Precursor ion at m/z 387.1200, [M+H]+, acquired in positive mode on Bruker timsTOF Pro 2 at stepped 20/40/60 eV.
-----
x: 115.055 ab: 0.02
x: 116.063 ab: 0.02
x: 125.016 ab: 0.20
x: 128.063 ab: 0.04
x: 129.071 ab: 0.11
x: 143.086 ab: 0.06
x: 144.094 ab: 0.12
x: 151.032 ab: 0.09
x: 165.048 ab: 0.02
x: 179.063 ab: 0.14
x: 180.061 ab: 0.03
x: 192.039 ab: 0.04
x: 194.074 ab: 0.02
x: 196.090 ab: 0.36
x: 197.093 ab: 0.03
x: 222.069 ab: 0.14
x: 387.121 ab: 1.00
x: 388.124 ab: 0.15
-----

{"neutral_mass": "386.1121", "candidate_formulas": "C17H18ClF3N4O (+1.6 ppm), C16H23Cl2F3N2O (-3.2 ppm), C10H21F3N2O10 (-5.5 ppm), C8H22Cl2F2N8O3 (-8.5 ppm), C9H19ClF4N6O4 (+9.0 ppm); 159 CHNOPSFCl formulas within 10 ppm", "formula": "C17H18ClF3N4O", "fragments": "222.069 C12H13ClNO+", "groups": "urea; benzene ring; piperidine; pyrazole; trifluoromethyl; aryl chloride", "smiles": "O=C(Nc1cnn(CC(F)(F)F)c1)N1CCC(c2cccc(Cl)c2)CC1"}
